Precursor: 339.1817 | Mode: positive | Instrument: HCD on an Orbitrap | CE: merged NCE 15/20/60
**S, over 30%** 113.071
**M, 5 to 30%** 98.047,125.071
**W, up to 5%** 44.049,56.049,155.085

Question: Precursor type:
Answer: [M+H]+
Question: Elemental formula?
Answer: C19H22N4O2
Question: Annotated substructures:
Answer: methoxy, urea, benzene ring, pyrazole
Question: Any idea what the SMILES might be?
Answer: COc1nn(C)cc1CNC(=O)NC(C)c1cccc2ccccc12
